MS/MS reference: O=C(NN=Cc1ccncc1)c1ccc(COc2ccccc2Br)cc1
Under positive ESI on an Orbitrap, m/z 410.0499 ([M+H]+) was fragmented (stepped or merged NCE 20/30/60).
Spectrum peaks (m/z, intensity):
• 90.0461;2 (C7H6+)
• 105.0445;100 (C6H5N2+)
• 118.0411;6
• 120.0554;5 (C6H6N3+)
• 134.0601;3 (C8H8NO+)
• 239.1055;21
• 410.0502;17 (C20H17BrN3O2+)
